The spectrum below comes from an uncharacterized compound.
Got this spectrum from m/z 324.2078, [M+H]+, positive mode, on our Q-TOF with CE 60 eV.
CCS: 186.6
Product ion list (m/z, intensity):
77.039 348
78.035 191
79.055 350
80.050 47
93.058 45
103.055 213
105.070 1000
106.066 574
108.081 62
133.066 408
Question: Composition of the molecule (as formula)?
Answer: C20H25N3O
Question: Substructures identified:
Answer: amide, tertiary amine, benzene ring, pyridine, piperazine
Question: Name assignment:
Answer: 1-(3,4-dimethylbenzoyl)-4-[1-(pyridin-3-yl)ethyl]piperazine
Question: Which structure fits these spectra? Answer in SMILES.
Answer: Cc1ccc(C(=O)N2CCN(C(C)c3cccnc3)CC2)cc1C
